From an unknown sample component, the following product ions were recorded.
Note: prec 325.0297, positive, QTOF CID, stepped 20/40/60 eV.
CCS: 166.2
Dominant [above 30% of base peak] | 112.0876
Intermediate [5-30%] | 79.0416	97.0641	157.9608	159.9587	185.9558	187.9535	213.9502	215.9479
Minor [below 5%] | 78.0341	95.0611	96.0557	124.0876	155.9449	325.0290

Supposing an [M+H]+ ion, M works out to 325.0297 - 1.0073 = 324.0224 Da.
Allowing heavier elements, C12H13BrN4O2 fits at +0.7 ppm (RDBE 8).
Identify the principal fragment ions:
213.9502 C7H5BrNO2+, loss of C5H9N3
185.9558 C6H5BrNO+, loss of C6H9N3O
157.9608 C5H5BrN+, loss of C7H9N3O2
112.0876 C5H10N3+, loss of C7H4BrNO2
79.0416 C5H5N+, loss of C7H9BrN3O2
Substructures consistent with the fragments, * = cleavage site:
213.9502 *C(=O)Cn1cc(Br)ccc1=O
185.9558 *Cn1cc(Br)ccc1=O
112.0876 *Nc1cc(C)nn1C
These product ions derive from Cc1cc(NC(=O)Cn2cc(Br)ccc2=O)n(C)n1, molecular formula C12H13BrN4O2.
